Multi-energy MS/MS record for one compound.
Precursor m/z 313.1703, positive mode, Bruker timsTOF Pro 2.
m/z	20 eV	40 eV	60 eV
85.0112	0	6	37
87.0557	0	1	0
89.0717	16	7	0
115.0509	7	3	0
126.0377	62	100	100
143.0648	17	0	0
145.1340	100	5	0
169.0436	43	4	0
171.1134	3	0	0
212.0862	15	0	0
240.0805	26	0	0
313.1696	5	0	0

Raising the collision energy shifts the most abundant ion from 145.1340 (C7H17N2O+) to 126.0377 (C6H8NS+).
Adduct	[M+H]+
Formula	C14H24N4O2S
Smiles	O=C(NC(C)(C)C)C(C)NC(=O)NC(C)c1csc(C)n1
